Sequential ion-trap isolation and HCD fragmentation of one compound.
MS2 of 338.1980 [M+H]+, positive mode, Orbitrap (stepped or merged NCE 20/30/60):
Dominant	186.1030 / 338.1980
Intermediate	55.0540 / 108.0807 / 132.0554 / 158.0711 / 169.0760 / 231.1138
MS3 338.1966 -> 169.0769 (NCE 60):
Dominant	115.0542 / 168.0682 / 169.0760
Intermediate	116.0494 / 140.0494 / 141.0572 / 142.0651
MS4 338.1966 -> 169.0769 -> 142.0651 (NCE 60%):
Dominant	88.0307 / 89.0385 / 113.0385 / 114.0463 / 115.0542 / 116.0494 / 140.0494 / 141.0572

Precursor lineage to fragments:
C19H24N5O+ -(C8H15N3O)-> C11H9N2+ -(CHN)-> C10H8N+
Formula: C19H23N5O
Smiles: CC(C)(C)c1ccc(OCC2CCN(c3cccnc3C#N)C2)nn1
